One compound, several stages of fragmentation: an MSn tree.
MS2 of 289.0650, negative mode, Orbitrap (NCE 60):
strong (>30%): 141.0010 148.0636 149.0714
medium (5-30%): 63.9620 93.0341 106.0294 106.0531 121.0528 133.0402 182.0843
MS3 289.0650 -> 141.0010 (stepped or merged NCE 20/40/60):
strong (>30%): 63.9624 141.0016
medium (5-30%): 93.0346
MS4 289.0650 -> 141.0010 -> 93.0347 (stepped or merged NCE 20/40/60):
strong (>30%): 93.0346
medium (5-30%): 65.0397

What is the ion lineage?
C14H13N2O3S- -(C8H8N2O)-> C6H5O2S- -(OS)-> C6H5O-
PRECURSOR_TYPE: [M-H]-. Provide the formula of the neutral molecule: C14H14N2O3S. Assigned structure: CC(=O)Nc1ccc(NS(=O)(=O)c2ccccc2)cc1.
